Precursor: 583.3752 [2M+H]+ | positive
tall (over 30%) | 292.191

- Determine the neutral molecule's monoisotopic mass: 291.1834
- From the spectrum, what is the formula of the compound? C17H25NO3
- Instrument: Bruker timsTOF Pro 2
- Energy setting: 20 eV
- CCS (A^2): 243.8
